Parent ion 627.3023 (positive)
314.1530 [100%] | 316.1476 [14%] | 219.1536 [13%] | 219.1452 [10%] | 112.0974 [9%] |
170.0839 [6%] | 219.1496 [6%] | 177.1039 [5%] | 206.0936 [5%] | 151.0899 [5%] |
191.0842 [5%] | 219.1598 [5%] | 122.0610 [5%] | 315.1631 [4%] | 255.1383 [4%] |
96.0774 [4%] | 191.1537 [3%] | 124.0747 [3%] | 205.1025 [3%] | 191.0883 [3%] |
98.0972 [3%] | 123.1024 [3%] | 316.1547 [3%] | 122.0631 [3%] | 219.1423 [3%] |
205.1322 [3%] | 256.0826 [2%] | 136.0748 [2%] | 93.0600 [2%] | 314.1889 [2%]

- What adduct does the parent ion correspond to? [2M+H]+
- Predicted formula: C14H23N3O3S
- Proposed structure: Cn1ccc(CN2CCCCC2CNS(C)(=O)=O)cc1=O
- MS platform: Bruker timsTOF Pro 2
- Which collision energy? 60 eV
- CCS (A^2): 230.3
